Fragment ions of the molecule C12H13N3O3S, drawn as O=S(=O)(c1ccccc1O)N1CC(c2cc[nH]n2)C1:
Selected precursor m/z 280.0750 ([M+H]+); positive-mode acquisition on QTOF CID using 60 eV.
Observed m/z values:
abundant (30-100%) | 80.050 81.046 95.061 107.061
less abundant (5-30%) | 81.034 93.034 93.046 94.052 105.046 109.030
low abundance (0-5%) | 79.042
Ion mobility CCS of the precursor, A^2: 160.9
